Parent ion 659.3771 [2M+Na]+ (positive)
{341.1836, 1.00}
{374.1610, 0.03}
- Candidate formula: C18H26N2O3
- Write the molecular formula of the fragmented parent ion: C36H52N4NaO6+
- Which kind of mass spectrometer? Bruker timsTOF Pro 2
- Which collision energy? 40 eV
- CCS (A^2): 250.5
